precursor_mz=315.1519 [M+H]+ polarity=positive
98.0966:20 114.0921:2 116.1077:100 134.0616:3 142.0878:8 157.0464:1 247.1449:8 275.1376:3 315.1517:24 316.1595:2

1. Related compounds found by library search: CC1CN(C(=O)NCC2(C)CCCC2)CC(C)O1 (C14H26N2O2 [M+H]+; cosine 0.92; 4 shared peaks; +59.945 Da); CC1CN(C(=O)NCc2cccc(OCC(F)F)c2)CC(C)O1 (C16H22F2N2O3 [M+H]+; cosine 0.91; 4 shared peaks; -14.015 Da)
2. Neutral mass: 314.1442
3. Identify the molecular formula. C15H20F2N2O3
4. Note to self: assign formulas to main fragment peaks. 142.0878 C7H12NO2+, 116.1077 C6H14NO+, 98.0966 C6H12N+
5. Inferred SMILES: CC1CN(C(=O)NCc2cccc(OC(F)F)c2)CC(C)O1
6. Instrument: Bruker timsTOF Pro 2
7. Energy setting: 20 eV
8. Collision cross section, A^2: 172.4
